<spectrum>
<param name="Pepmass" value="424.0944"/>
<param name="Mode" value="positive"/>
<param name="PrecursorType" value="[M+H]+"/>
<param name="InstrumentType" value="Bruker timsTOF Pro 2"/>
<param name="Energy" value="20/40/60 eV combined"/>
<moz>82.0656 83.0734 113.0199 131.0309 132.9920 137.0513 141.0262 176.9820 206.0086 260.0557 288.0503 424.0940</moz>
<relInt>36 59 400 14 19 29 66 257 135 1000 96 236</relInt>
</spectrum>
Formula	C19H16F3N3O3S
Rdbe	12
Groups	sulfonamide; benzene ring; piperidine; aryl fluoride
Smiles	O=S(=O)(c1cc(F)cc(F)c1)N1CCCC(c2nc(-c3ccc(F)cc3)no2)C1
